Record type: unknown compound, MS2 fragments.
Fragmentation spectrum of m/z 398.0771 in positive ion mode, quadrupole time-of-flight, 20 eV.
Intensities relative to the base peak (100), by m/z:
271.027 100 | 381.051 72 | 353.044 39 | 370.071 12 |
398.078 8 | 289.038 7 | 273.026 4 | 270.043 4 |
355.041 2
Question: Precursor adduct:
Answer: [M+H]+
Question: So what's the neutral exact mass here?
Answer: 397.0690
Question: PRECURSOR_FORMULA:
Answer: C17H13ClN7O3+
Question: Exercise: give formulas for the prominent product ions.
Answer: 381.051 C17H10ClN6O3+, 271.027 C14H8ClN2O2+, 270.043 C14H9ClN3O+
Question: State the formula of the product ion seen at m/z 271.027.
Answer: C14H8ClN2O2+
Question: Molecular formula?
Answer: C17H12ClN7O3
Question: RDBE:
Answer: 15
Question: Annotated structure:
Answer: NC(=O)c1[nH]nnc1NC(=O)c1cc(-c2ccco2)n(-c2cccc(Cl)c2)n1
